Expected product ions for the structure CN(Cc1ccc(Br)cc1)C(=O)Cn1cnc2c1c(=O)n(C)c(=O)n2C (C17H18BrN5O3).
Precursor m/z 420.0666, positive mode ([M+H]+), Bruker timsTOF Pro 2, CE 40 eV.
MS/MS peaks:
MAJOR: 168.9650
MODERATE: 181.0725; 193.0722; 240.0023
MINOR: 124.0508; 420.0670
CCS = 186.0
